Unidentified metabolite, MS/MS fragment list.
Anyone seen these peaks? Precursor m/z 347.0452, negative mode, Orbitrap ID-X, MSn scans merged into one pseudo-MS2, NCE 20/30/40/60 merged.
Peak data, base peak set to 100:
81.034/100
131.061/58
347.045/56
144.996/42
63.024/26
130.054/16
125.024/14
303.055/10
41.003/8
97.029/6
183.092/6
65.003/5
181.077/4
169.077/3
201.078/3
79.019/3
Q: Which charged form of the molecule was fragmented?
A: [M-H]-
Q: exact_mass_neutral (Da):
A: 348.0528
Q: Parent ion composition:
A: C14H11N4O5S-
Q: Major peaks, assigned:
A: 303.055 C13H11N4O3S-, 144.996 C5H5O3S-, 125.024 C6H5O3-, 81.034 C5H5O-, 63.024 C5H3-
Q: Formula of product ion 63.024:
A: C5H3-
Q: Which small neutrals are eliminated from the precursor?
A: CO2 (carbon dioxide) to 303.055
Q: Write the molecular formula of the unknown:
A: C14H12N4O5S
Q: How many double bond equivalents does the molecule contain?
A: 11
Q: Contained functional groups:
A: carboxylic acid, aniline nitrogen, sulfonamide, benzene ring, furan
Q: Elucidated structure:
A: Cc1oc(C(=O)O)cc1S(=O)(=O)Nc1ccccc1-n1ccnn1
